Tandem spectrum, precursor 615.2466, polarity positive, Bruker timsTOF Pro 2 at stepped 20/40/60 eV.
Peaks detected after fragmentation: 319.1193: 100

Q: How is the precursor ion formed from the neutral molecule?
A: [2M+Na]+
Q: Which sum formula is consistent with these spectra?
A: C15H21ClN2O2
Q: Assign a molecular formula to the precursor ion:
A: C30H42Cl2N4NaO4+
